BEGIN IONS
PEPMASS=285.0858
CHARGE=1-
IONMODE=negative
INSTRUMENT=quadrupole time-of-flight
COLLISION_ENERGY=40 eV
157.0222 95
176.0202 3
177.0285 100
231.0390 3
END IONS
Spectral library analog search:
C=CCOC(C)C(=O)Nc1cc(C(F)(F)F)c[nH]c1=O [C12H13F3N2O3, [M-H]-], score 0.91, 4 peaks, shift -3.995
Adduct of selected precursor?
[M-H]-
Monoisotopic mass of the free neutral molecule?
286.0929
Assigned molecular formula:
C13H13F3N2O2
Write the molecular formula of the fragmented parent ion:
C13H12F3N2O2-
Tentative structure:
O=C(Nc1cc(C(F)(F)F)c[nH]c1=O)C1CC=CCC1
